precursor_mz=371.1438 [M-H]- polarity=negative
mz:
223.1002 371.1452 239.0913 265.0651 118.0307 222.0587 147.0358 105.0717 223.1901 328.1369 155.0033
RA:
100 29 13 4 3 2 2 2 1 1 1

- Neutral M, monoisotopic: 372.1508
- Which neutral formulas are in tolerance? C20H24N2O3S (+0.8 ppm), C15H25ClN6OS (+3.1 ppm), C13H21FN8O2S (+5.0 ppm), C13H29N2O6PS (+7.2 ppm), C12H22F6N2O4 (+7.3 ppm); 95 CHNOPSFCl formulas within 10 ppm
- Formula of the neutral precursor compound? C20H24N2O3S
- Which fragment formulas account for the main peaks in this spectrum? 265.0651 C12H13N2O3S-; 223.1002 C15H13NO-; 118.0307 C7H4NO-
- Calc. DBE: 10
- Give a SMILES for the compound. c1cc(C)cc(C(=O)Nc2ccc(S(=O)(=O)NC3CCCC3)cc2)c1C
- Instrument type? Bruker timsTOF Pro 2
- Energy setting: 40 eV
- CCS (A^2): 199.2
